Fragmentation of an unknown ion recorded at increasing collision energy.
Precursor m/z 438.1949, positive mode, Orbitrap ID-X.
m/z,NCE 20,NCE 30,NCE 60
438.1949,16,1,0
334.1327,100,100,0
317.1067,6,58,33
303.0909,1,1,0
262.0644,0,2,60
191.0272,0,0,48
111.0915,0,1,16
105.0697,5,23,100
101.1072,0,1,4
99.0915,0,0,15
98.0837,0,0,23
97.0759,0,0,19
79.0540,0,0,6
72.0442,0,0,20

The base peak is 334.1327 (C15H20N5O2S+) when the collision energy is low and 105.0697 (C8H9+) when it is high.
Question: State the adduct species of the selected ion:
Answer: [M+H]+
Question: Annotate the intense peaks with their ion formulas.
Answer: 334.1327 C15H20N5O2S+; 317.1067 C15H17N4O2S+; 262.0644 C12H12N3O2S+; 191.0272 C9H7N2OS+; 111.0915 C6H11N2+; 105.0697 C8H9+; 99.0915 C5H11N2+; 98.0837 C5H10N2+
Question: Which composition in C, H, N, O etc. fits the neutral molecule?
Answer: C23H27N5O2S
Question: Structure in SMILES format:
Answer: CC(NC(=O)Cn1nc(C(=O)N2CCN(C)CC2)cc1-c1cccs1)c1ccccc1
